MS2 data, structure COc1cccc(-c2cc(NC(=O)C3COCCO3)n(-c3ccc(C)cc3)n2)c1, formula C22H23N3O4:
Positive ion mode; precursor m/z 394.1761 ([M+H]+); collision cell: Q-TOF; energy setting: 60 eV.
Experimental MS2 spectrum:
Product m/z: 120.082 132.069 134.061 147.093 236.115 237.124 263.110 280.146
Abund: 57 100 62 41 41 89 73 71
annotation: - - - [C9H11N2+] - - - [C17H18N3O+]
CCS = 202.0
